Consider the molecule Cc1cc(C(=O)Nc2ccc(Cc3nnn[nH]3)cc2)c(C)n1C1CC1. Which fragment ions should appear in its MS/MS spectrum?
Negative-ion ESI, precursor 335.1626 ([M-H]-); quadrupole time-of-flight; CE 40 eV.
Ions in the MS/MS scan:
mass/charge int
94.0663     33
106.0663    4
118.0663    100
119.0611    18
134.0977    2
144.0562    7
146.0729    2
240.1134    3
253.1354    3
267.1228    2
280.1465    2
292.1458    4
335.1640    2
CCS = 178.2
